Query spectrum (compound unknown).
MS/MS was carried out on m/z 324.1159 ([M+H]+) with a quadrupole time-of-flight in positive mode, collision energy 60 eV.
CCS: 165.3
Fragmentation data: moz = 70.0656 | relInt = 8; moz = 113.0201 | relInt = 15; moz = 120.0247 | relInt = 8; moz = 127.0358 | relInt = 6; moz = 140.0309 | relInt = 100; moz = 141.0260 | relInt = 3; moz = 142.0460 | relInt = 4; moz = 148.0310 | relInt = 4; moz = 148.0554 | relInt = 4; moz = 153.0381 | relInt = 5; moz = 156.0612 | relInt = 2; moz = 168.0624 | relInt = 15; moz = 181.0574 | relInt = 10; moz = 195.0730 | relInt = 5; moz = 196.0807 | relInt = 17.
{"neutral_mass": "323.1081", "precursor_ion": "C15H16F2N3O3+", "formula": "C15H15F2N3O3", "groups": "carboxylic acid, tertiary amine, aniline nitrogen, benzene ring, piperazine, aryl fluoride", "smiles": "O=C(O)c1coc(CN2CCN(c3cc(F)ccc3F)CC2)n1"}
